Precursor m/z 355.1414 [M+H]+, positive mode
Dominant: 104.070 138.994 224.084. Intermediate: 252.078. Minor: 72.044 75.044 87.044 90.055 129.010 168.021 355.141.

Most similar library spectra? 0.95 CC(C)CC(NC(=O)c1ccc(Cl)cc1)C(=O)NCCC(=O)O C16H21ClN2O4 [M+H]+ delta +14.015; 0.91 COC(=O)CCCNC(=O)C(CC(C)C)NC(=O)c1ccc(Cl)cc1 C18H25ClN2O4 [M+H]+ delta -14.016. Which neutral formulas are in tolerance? C17H23ClN2O4 (-1.4 ppm), C10H22F4N4O3S (-2.1 ppm), C12H20F2N4O6 (-2.7 ppm); 35 CHNOPSFCl formulas within 5 ppm. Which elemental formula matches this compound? C17H23ClN2O4. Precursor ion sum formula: C17H24ClN2O4+. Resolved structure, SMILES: COC(=O)CCNC(=O)C(CC(C)C)NC(=O)c1ccc(Cl)cc1. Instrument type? Orbitrap ID-X. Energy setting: merged NCE 15/20/60.
